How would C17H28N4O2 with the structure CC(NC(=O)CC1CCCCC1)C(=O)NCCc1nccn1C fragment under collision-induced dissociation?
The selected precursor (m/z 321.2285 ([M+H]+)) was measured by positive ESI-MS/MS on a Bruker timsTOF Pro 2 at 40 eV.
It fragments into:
>30%: 109.0767 [C6H9N2+] 126.1035 [C6H12N3+]. 5-30%: 97.0767 [C5H9N2+] 97.1019 [C7H13+] 136.0878 [C7H10N3+] 197.1405 [C9H17N4O+]. <5%: 96.0690 [C5H8N2+] 125.0965 [C8H13O+] 152.1196 [C8H14N3+] 195.1499 [C11H19N2O+].
Ion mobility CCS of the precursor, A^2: 180.0
